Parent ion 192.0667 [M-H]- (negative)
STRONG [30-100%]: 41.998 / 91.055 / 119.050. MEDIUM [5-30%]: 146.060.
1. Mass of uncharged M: 193.0739
2. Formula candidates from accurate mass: C10H11NO3 (+0.4 ppm), C8H13F2NS (+1.6 ppm), C5H12ClN5O (+4.9 ppm)
3. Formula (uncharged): C10H11NO3
4. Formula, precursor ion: C10H10NO3-
5. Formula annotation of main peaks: 146.060 C9H8NO-, 91.055 C7H7-, 41.998 CNO-
6. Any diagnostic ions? 41.998 = cyanate
7. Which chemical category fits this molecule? Carboxylic acids and derivatives
8. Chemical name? 4-Methylhippuric acid
9. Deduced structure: Cc1ccc(C(=O)NCC(=O)O)cc1
10. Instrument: Orbitrap ID-X
11. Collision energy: 60% (normalized)
